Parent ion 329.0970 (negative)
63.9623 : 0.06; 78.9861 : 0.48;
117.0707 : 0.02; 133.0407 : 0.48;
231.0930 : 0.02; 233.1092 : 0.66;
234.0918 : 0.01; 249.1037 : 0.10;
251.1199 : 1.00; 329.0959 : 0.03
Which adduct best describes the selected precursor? [M-H]-. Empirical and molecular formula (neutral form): C17H18N2O3S. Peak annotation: 251.1199 C16H15N2O-; 233.1092 C16H13N2-; 133.0407 C7H5N2O-. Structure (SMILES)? CS(=O)(=O)Nc1ccccc1NC(=O)c1cccc2c1CCC2. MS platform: Bruker timsTOF Pro 2. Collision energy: 40 eV. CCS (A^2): 177.8.
